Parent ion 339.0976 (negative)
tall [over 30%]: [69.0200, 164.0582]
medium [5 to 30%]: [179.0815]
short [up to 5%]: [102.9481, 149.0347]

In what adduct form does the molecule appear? [M+Cl]-
Which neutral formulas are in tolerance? C13H16N6O3 (-0.6 ppm), C21H20S (-1.2 ppm), C8H16F4N6O2 (+3.7 ppm); 19 CHNOPSFCl formulas within 5 ppm
Write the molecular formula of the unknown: C13H16N6O3
Structure, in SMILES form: COc1ccc(NC(C)=O)cc1NC(=O)CCn1cnnn1
Which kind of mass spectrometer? Orbitrap ID-X
Collision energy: NCE 60%
